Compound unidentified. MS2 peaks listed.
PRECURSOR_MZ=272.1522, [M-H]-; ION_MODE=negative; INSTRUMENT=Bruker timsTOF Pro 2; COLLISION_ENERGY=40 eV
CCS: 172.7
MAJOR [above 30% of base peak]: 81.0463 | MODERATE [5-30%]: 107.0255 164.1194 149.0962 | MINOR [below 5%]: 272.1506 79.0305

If [M-H]- is correct, the neutral compound is 272.1522 + 1.0073 = 273.1595 Da.
Got 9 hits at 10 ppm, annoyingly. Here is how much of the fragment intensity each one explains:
C14H19N5O +1.9 ppm, 100%
C11H20FN5O2 -2.3 ppm, 100%
C12H24N3O2P -4.2 ppm, 100%
Coverage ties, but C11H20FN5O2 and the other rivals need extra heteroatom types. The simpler C14H19N5O is right (+1.9 ppm; RDBE 8).
Breaking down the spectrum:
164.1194 C9H14N3-, loss of C5H4N2O
107.0255 C5H3N2O-, loss of C9H15N3
81.0463 C4H5N2-, loss of C10H13N3O
79.0305 C4H3N2-, loss of C10H15N3O
Fragment-to-structure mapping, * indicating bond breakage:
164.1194 *Nc1cc(C2CCCC2)nn1C
107.0255 *C(=O)Cc1ccn[nH]1
81.0463 *Cc1ccn[nH]1
79.0305 *Cc1ccn[nH]1
The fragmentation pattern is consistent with Cn1nc(C2CCCC2)cc1NC(=O)Cc1ccn[nH]1, formula C14H19N5O.
